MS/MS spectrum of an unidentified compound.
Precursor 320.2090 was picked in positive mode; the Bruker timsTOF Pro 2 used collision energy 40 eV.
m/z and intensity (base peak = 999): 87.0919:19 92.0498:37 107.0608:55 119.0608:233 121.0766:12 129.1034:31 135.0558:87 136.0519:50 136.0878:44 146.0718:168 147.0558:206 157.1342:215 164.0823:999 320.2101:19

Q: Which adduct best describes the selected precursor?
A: [M+H]+
Q: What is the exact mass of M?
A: 319.2008
Q: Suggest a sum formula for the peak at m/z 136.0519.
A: C6H6N3O+
Q: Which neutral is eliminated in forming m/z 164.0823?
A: C8H16N2O
Q: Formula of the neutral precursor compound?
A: C16H25N5O2
Q: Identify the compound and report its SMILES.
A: O=C(c1cn[nH]c1C1CCNC1)N1CCN(C2CCOC2)CC1
